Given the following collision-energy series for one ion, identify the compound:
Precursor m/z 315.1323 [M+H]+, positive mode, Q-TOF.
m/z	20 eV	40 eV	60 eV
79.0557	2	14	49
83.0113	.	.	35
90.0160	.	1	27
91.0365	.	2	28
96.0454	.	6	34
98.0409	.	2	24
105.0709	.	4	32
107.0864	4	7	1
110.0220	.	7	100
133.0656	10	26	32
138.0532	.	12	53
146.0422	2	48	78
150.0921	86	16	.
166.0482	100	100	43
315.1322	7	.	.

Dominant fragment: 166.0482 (C6H7F3NO+) at low energy, 110.0220 (C3H3F3N+) at high energy.
Which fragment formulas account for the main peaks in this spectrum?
166.0482 C6H7F3NO+; 138.0532 C5H7F3N+; 110.0220 C3H3F3N+; 90.0160 C3H2F2N+; 83.0113 C2H2F3+
Based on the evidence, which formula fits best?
C15H17F3N2O2
Proposed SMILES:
FC(F)(F)CN1CC(NC(=O)c2ccc(CC)cc2)CC1=O
